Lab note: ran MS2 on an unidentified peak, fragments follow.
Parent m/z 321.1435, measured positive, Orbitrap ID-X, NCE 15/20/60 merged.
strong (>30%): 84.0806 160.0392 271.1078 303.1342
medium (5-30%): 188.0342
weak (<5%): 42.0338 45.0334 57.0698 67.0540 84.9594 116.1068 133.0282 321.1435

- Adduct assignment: [M+H]+
- Neutral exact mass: 320.1372
- Fragment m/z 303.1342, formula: C16H19N2O4+
- What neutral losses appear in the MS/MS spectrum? H2O (water) to 303.1342
- Elemental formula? C16H20N2O5
- Count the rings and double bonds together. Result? 8
- Resolved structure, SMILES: COCCC(C)(O)CNC(=O)CN1C(=O)c2ccccc2C1=O
